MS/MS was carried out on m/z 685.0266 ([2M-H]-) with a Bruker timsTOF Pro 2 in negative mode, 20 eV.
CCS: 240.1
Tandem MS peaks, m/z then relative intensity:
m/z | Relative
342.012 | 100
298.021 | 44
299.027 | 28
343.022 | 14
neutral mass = 343.0184
formula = C13H13NO6S2
